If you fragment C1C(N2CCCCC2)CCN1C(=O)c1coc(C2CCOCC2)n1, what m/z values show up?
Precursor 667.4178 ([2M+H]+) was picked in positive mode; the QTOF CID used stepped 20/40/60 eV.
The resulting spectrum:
mass = 180.068 249.124 306.182 334.213
height = 3 13 5 100
